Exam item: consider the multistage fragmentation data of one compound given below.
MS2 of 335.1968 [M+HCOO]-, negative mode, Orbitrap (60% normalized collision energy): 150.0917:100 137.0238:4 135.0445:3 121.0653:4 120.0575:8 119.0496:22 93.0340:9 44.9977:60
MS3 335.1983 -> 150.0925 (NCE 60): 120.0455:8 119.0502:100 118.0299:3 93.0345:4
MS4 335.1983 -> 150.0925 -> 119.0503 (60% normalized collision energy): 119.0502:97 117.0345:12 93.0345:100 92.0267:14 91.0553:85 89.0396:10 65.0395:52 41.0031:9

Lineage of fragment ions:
C18H27N2O4- -(C9H15NO3)-> C9H12NO- -(CH5N)-> C8H7O-
Q: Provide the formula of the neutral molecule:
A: C17H26N2O2
Q: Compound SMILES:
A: CC(c1cccc(O)c1)N(C)C(=O)NC1CCCCCC1
